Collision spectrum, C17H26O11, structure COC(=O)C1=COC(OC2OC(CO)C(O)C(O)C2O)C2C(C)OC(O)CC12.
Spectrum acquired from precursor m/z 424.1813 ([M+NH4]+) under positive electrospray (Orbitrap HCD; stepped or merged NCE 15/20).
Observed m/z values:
high: 195.0653 [C10H11O4+] 227.0916 [C11H15O5+] | mid: 139.0390 [C7H7O3+] 177.0547 [C10H9O3+] 181.0860 [C10H13O3+] 183.0653 [C9H11O4+] 209.0810 [C11H13O4+] | low: 131.0338 [C5H7O4+] 141.0547 [C7H9O3+] 167.0704 [C9H11O3+] 191.0700 [C11H11O3+]
